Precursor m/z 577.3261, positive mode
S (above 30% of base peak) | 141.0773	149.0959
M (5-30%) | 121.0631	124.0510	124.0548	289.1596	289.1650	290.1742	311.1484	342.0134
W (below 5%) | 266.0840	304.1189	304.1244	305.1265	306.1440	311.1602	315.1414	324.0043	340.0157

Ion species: [2M+H]+. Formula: C15H20N4O2. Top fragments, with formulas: 289.1650 C15H21N4O2+; 149.0959 C10H13O+; 141.0773 C5H9N4O+. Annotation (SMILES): CCOc1cccc(C(C)NC(=O)Cc2nc(C)n[nH]2)c1. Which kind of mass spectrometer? Bruker timsTOF Pro 2. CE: 40 eV. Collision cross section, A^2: 228.3.
